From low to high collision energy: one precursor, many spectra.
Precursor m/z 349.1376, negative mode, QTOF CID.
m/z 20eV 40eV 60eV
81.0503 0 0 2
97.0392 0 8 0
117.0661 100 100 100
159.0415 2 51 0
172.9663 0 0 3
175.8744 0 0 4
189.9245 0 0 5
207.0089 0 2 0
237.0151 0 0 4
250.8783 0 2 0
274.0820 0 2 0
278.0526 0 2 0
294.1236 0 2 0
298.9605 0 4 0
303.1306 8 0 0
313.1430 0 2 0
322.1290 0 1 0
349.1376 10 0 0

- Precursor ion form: [M+HCOO]-
- Fragment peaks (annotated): 117.0661 C4H9N2O2-
- Deduce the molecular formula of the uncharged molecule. C14H19F3N2O2
- Connectivity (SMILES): C(F)(F)(F)c1ccccc1CC(C)NC(=O)NC(C)CO
